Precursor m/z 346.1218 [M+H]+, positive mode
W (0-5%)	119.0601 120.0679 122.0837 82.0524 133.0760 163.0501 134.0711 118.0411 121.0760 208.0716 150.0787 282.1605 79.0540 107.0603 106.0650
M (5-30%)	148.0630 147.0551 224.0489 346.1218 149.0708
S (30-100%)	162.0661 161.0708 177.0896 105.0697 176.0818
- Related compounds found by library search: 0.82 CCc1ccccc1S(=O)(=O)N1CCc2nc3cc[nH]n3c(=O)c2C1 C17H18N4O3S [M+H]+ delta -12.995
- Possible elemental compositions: C17H19N3O3S (-0.5 ppm), C20H15F4N (+1.3 ppm), C13H23F3NO2PS (+1.7 ppm), C14H17F2N3O5 (+2.6 ppm), C13H22ClF2NO5 (-2.7 ppm); 35 CHNOPSFCl formulas within 5 ppm
- So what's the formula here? C17H19N3O3S
- Top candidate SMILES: Cc1cccc(CS(=O)(=O)NCc2ccc(-c3ccnn3C)o2)c1
- Instrument: Orbitrap ID-X
- CE: NCE 45%
